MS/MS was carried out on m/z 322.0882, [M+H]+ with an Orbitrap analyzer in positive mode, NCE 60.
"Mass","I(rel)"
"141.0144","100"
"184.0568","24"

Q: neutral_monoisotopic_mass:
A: 321.0813
Q: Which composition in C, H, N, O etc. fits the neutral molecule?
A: C16H13F2NO4
Q: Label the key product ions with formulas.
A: 184.0568 C9H8F2NO+, 141.0144 C7H3F2O+
Q: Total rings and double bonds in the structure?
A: 10
Q: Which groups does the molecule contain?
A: amide, benzene ring, aryl fluoride
Q: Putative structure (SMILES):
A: c1cc(F)c(C(=O)NCCOc2ccc3c(c2)OCO3)c(F)c1
